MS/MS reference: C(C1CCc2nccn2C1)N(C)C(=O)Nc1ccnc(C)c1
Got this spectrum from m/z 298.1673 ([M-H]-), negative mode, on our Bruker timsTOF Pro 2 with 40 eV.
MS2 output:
{"peak_list": [[107.0618,100,"C6H7N2-"],[121.0773,90,"C7H9N2-"],[164.1192,51,"C9H14N3-"],[80.0380,34,"C4H4N2-"],[133.0396,10,"C7H5N2O-"]]}
CCS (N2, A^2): 178.7
